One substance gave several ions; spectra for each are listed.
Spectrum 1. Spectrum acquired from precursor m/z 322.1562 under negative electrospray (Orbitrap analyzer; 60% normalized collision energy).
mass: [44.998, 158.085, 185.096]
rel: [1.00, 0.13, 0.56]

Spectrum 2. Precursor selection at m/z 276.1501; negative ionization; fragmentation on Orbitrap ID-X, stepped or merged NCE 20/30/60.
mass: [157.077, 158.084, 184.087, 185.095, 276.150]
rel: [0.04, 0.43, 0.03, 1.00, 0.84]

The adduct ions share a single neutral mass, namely 277.1580 from 322.1562 as [M+HCOO]-, 277.1574 from 276.1501 as [M-H]-.
{"formula": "C18H19N3", "fragments": "from the [M-H]- precursor, 185.095 C11H11N3-, 158.084 C10H10N2-, 157.077 C10H9N2-", "smiles": "Cc1nc(-c2cccc(NCc3ccccc3)c2)[nH]c1C"}
